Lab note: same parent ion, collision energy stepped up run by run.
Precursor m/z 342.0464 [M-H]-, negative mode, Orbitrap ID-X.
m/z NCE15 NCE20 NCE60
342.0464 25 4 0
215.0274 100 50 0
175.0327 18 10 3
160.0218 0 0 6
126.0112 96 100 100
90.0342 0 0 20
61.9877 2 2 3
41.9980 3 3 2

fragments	126.0112 C6H5ClN-, 90.0342 C6H4N-
formula	C17H14ClN3OS
smiles	O=C(NCc1ccnc(-c2cccs2)c1)Nc1ccccc1Cl
